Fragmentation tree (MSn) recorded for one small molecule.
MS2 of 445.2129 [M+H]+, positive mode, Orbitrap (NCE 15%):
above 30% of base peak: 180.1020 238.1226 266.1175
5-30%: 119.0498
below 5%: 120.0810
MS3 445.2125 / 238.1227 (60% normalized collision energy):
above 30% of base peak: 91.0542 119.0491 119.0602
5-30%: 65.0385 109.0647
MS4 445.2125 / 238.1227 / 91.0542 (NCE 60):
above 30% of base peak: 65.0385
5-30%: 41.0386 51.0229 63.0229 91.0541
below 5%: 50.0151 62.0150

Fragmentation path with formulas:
C27H29N2O4+, minus C11H13NO3 gives C16H16NO+, minus C9H9NO gives C7H7+
Chemical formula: C27H28N2O4. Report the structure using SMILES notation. COC(=O)C(Cc1ccccc1)NC(=O)C(Cc1ccccc1)NC(=O)c1ccc(C)cc1.
